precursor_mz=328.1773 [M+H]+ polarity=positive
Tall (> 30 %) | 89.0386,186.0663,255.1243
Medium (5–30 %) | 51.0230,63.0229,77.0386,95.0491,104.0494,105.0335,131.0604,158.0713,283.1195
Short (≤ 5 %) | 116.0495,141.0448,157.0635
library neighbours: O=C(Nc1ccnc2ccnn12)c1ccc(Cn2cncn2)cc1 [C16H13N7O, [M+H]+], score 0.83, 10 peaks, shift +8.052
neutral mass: 327.1695
candidate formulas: C17H21N5O2 (+1.5 ppm), C17H29NOS2 (+3.0 ppm), C15H26N3O3P (-3.5 ppm), C12H22ClN9 (+4.1 ppm); 14 CHNOPSFCl formulas within 5 ppm
formula: C17H21N5O2
precursor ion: C17H22N5O2+
diagnostic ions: 105.0335 = benzoyl, 77.0386 = phenyl
name: N,N-dimethyl-1-{4-[(1H-1,2,4-triazol-1-yl)methyl]benzoyl}pyrrolidine-2-carboxamide
smiles: CN(C)C(=O)C1CCCN1C(=O)c1ccc(Cn2cncn2)cc1
instrument: Orbitrap ID-X, MSn scans merged into one pseudo-MS2
collision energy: NCE 15/20/40/60 merged
